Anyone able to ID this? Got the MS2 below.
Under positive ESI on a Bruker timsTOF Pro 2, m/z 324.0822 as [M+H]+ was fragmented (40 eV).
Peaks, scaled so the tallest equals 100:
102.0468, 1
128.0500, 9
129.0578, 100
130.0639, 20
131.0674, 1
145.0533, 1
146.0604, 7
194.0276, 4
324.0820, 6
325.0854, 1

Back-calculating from [M+H]+, 324.0822 - 1.0073 yields a neutral mass of 323.0749 Da.
76 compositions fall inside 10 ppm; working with C14H14FN3O3S (+2.9 ppm; RDBE 9).
Proposed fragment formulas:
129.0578 C9H7N+, loss of C5H8FN2O3S
128.0500 C9H6N+, loss of C5H9FN2O3S
All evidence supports C14H14FN3O3S with the connectivity NC(=O)C1CC(F)CN1S(=O)(=O)c1cccc2ncccc12.
